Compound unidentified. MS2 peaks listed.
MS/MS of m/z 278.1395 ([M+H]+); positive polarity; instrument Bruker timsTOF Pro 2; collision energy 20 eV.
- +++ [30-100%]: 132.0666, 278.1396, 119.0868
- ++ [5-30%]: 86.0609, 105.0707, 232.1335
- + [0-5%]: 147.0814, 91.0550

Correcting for [M+H]+, the parent compound comes out at 278.1395 - 1.0073 = 277.1322 Da.
Of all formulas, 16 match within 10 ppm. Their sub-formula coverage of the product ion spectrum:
C8H19N7O2S +0.5 ppm, 77%
C12H20FNO5 -1.2 ppm, 67%
C15H19NO4 +2.9 ppm, 100%
C9H20N5O3P +6.7 ppm, 100%
C8H16FN7O3 +8.5 ppm, 100%
Parsimony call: C15H19NO4 (+2.9 ppm, RDBE 7) beats C9H20N5O3P, which covers the fragments equally but needs more heteroatom kinds.
MS2 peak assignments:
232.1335 C14H18NO2+, loss of formic acid (or H2O + CO) (CH2O2)
132.0666 C5H10NO3+, loss of C10H10O
119.0868 C9H11+, loss of C6H9NO4
105.0707 C8H9+, loss of C7H11NO4
86.0609 C4H8NO+, loss of C11H12O3
Structural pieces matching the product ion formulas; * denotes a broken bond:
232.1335 *C1CN(C(=O)CCc2ccccc2C)CCO1
132.0666 *N1CCOC(C(=O)O)C1
119.0868 *CCc1ccccc1C
105.0707 *Cc1ccccc1C
Formula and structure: C15H19NO4; Cc1ccccc1CCC(=O)N1CCOC(C(=O)O)C1
